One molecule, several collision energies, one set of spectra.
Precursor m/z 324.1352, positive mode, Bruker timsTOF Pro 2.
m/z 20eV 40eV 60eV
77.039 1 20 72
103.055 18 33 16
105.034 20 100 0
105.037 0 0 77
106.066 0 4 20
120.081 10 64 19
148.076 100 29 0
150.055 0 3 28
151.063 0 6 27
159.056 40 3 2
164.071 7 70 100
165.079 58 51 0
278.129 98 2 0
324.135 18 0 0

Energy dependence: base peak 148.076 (C9H10NO+) at low CE -> 164.071 (C9H10NO2+) at high CE.
Which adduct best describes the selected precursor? [M+H]+
MolecularFormula: C18H17N3O3
Canonical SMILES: CN(C)c1cccc(C(=O)OCc2nnc(-c3ccccc3)o2)c1
